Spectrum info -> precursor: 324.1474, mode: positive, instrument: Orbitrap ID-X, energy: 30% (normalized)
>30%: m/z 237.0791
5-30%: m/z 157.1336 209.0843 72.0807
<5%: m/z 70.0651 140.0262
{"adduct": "[M+H]+", "formula": "C16H22ClN3O2", "name": "2-{[1-(2-chlorophenyl)-2-oxopyrrolidin-3-yl](methyl)amino}-N-(propan-2-yl)acetamide", "smiles": "CC(C)NC(=O)CN(C)C1CCN(c2ccccc2Cl)C1=O"}
